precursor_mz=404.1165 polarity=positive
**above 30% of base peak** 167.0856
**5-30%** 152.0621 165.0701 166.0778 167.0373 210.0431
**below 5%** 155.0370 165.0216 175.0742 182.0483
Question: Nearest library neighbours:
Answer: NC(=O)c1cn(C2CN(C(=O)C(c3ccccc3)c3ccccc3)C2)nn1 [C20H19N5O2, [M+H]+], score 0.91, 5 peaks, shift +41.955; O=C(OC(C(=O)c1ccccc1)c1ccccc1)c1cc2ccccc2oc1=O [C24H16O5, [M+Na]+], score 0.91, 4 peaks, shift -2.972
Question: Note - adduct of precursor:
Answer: [M+H]+
Question: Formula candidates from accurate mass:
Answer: C11H23FN5O6PS (+0.4 ppm), C15H20Cl2FN7O (+0.5 ppm), C23H18ClN3O2 (+1.2 ppm), C13H18FN7O5S (+4.5 ppm); 80 CHNOPSFCl formulas within 5 ppm
Question: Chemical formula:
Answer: C23H18ClN3O2
Question: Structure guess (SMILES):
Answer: c1(C(C(=O)Nc2c(C)nc3ccc(Cl)cn3c2=O)c2ccccc2)ccccc1
Question: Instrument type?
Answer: Orbitrap ID-X
Question: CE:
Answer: NCE 60%
